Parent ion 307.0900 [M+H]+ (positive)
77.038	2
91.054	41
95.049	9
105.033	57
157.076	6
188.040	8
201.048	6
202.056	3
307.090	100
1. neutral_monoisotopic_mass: 306.0827
2. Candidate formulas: C18H14N2OS (+0.1 ppm), C8H18ClF2N4O2P (+1.1 ppm), C13H17F2O4P (-1.7 ppm), C10H18N4O3S2 (+2.3 ppm), C9H14F4N2O5 (-3.8 ppm); 26 CHNOPSFCl formulas within 5 ppm
3. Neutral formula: C18H14N2OS
4. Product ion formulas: 188.040 C10H8N2S+, 105.033 C7H5O+, 91.054 C7H7+
5. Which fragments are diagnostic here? 105.033 = benzoyl; 77.038 = phenyl
6. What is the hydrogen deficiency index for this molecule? 13
7. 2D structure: O=C(CSc1ccc(-c2ccccc2)nn1)c1ccccc1
8. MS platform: Orbitrap ID-X
9. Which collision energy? merged NCE 20/45/60
